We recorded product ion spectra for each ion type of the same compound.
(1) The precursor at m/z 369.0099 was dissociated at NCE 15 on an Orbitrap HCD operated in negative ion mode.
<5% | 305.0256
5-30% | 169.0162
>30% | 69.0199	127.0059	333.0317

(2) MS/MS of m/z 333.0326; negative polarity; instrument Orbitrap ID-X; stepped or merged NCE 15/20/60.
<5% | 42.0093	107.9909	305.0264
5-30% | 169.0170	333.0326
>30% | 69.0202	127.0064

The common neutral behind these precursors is 334.0405 from 369.0099 as [M+Cl]-, 334.0399 from 333.0326 as [M-H]-.
Question: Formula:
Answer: C13H11ClN6OS
Question: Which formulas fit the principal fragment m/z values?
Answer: from the [M+Cl]- precursor, 333.0317 C13H10ClN6OS-
Question: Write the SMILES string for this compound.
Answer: c1cc(C(CC(=O)Nc2ccc(Cl)cn2)n2cnnn2)cs1
